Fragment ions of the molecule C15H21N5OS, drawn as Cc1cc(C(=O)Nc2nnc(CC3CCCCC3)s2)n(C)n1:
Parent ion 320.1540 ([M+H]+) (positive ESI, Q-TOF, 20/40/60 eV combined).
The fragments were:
Major, >30% at m/z 123.0562 [C6H7N2O+],320.1546 [C15H22N5OS+].
Moderate, 5-30% at m/z 97.0769 [C5H9N2+],224.0855 [C10H14N3OS+].
Minor, <5% at m/z 83.0857 [C6H11+],142.0078 [C4H4N3OS+].
